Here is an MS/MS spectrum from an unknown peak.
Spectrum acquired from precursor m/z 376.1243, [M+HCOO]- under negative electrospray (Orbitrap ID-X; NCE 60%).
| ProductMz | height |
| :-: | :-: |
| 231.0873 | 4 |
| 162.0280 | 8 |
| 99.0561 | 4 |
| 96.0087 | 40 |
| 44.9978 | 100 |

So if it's [M+HCOO]-, the molecule itself is 376.1243 - 44.9982 = 331.1261 Da.
Elemental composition C13H16F3N5O2 (+1.5 ppm, RDBE 7), picked from 25 formulas within 5 ppm.
Candidate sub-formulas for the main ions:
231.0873 C9H10F3N4-, loss of C5H7NO4
162.0280 C5H3F3N3-, loss of C9H14N2O4
99.0561 C4H7N2O-, loss of C10H10F3N3O3
96.0087 C4H2NO2-, loss of C10H15F3N4O2
Substructure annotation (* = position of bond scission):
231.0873 *N1CCN(c2cc(C(F)(F)F)ncn2)CC1
162.0280 *N(*)c1cc(C(F)(F)F)ncn1
Formula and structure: C13H16F3N5O2; N(CC(=O)N1CCN(c2cc(C(F)(F)F)ncn2)CC1)C(C)=O
